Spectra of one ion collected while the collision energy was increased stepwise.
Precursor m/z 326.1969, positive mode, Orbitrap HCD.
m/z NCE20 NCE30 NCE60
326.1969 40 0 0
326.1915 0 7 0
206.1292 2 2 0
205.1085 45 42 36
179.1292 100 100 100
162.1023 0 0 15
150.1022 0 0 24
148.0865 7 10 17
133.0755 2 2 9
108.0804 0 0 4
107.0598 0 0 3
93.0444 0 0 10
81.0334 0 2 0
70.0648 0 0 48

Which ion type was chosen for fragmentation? [M+H]+
What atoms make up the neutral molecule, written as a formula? C18H23N5O
Elucidated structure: N(Cc1nccc(N2CCCC2)n1)C(=O)Nc1ccc(C)cc1C
